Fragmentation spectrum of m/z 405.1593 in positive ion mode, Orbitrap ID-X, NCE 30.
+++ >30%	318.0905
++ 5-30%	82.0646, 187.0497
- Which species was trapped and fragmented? [M+H]+
- Formula: C19H24N4O4S
- Tentative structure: O=c1ccc(-c2ccccc2)nn1C1CCN(S(=O)(=O)N2CCOCC2)CC1
